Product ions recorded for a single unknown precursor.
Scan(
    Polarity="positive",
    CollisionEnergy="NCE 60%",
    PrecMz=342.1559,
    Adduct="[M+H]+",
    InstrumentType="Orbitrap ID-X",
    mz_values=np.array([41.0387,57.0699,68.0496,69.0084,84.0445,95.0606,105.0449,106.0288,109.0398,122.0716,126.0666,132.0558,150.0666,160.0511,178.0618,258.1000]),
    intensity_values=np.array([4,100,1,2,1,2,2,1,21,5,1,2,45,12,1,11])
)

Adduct [M+H]+ -> M = 342.1559 - 1.0073 = 341.1486 Da
Of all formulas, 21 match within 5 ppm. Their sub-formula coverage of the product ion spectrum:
C17H19N5O3 -0.5 ppm, 100%
C12H20ClN9O +2.0 ppm, 100%
C11H20N9O2P +2.5 ppm, 100%
Parsimony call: C17H19N5O3 (-0.5 ppm, RDBE 11) beats C12H20ClN9O, which covers the fragments equally but needs more heteroatom kinds.
Candidate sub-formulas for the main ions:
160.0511 C8H6N3O+, loss of C9H14N2O2
150.0666 C7H8N3O+, loss of C10H12N2O2
122.0716 C6H8N3+, loss of C11H12N2O3
109.0398 C5H5N2O+, loss of C12H15N3O2
57.0699 C4H9+, loss of C13H11N5O3; butyl cation
41.0387 C3H5+, loss of C14H15N5O3
Result: N-(3-(furan-2-yl)-1-(4-methyl-6-oxo-1,6-dihydropyrimidin-2-yl)-1H-pyrazol-5-yl)pivalamide | C17H19N5O3 | Cc1cc(=O)nc(-n2nc(-c3ccco3)cc2NC(=O)C(C)(C)C)[nH]1
